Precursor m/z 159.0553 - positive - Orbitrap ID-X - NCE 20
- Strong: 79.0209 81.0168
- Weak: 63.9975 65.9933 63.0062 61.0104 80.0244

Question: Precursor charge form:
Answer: [M+H-H2O]+
Question: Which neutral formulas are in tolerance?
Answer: C9H8N2O2 (+0.1 ppm), C4H9ClN6 (+4.9 ppm)
Question: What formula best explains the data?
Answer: C9H8N2O2
